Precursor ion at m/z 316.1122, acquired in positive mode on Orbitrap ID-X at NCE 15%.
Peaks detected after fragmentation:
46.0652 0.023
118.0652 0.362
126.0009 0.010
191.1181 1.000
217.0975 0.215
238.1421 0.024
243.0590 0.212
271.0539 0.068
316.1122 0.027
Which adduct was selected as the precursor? [M+H]+
Neutral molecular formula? C16H17N3O2S
Structure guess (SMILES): CCNC(=O)C1Cc2ccccc2N1C(=O)Nc1cccs1
